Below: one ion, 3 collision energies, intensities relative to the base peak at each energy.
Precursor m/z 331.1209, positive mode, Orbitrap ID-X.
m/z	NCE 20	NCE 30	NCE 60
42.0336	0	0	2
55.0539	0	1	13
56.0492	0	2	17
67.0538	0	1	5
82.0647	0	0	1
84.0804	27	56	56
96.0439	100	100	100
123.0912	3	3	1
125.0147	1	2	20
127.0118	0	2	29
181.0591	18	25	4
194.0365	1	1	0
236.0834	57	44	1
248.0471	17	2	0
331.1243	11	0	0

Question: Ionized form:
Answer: [M+H]+
Question: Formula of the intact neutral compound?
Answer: C18H19ClN2O2
Question: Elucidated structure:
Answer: O=C(Cc1ccc(Cl)cc1)N1CCC(Oc2ccncc2)CC1
